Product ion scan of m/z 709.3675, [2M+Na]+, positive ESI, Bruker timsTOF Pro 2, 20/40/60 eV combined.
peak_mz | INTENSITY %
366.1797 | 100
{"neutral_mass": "343.1896", "formula": "C19H25N3O3", "rdbe": "9"}
